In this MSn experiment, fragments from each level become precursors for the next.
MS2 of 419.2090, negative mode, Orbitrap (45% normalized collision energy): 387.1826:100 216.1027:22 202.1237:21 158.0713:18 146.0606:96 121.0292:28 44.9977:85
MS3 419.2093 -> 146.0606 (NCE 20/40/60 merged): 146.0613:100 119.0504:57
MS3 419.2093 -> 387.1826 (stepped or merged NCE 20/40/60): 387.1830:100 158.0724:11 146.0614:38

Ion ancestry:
C24H27N4O3- -(C15H19N3O2)-> C9H8NO-
C24H27N4O3- -(CH4O)-> C23H23N4O2-
Anyone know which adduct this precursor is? [M-H]-
Which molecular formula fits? C24H28N4O3
Enter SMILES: COCCn1c(NC(=O)C2(C)CCCN(C(=O)c3ccccc3)C2)nc2ccccc21
